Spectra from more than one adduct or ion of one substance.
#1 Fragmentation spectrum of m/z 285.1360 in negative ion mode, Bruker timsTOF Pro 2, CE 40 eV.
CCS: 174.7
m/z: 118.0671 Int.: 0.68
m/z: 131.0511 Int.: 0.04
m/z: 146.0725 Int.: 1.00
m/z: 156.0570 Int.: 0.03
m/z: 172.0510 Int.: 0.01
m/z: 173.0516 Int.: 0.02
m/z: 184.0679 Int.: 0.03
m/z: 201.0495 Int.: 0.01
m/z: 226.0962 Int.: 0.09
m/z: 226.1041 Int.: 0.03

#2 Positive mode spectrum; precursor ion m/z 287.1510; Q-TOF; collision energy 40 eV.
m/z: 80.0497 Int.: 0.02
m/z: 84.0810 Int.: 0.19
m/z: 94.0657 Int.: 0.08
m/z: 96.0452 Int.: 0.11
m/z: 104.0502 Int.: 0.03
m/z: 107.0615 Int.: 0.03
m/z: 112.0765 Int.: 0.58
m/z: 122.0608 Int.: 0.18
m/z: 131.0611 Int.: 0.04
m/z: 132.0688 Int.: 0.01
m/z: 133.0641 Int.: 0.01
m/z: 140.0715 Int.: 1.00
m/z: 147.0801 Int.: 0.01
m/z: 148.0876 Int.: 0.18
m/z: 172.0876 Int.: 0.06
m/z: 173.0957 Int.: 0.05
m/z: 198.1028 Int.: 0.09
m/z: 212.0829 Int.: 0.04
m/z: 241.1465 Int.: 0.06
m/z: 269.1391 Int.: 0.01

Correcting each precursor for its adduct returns 286.1433 from 285.1360 as [M-H]-, 286.1437 from 287.1510 as [M+H]+.
State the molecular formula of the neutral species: C15H18N4O2. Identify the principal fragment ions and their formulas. from the [M+H]+ precursor, 148.0876 C8H10N3+; 140.0715 C7H10NO2+; 122.0608 C7H8NO+; 112.0765 C6H10NO+; 84.0810 C5H10N+. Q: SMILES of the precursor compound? Cc1n[nH]c2cc(NC(=O)CC3CCN(C)C3=O)ccc12.
